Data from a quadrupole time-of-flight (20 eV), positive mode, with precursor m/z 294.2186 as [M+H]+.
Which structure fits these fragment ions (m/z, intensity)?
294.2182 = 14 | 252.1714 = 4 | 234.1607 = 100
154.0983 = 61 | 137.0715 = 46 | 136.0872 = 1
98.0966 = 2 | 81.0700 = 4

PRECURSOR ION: C16H28N3O2+
FORMULA: C16H27N3O2
RDBE: 5
NAME: N-[4-(propan-2-yloxy)cyclohexyl]-3-propyl-1H-pyrazole-5-carboxamide
SMILES: CCCc1cc(C(=O)NC2CCC(OC(C)C)CC2)[nH]n1
